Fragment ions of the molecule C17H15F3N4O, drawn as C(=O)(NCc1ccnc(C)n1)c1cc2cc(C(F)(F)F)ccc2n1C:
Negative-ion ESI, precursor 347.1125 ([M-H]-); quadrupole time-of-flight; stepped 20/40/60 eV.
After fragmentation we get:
120.0567 = 6 "C6H6N3-", 148.0520 = 84 "C7H6N3O-", 178.0476 = 12 "C10H6F2N-", 196.0385 = 36 "C10H5F3N-", 198.0543 = 100 "C10H7F3N-", 347.1132 = 83 "C17H14F3N4O-"
Collision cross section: 183.5
